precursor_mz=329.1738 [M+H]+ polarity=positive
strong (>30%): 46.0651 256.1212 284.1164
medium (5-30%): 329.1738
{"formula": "C15H25ClN4O2", "smiles": "Cc1nn(CC(=O)NC(CC(C)C)C(=O)N(C)C)c(C)c1Cl", "instrument": "Orbitrap ID-X", "collision_energy": "NCE 15%"}
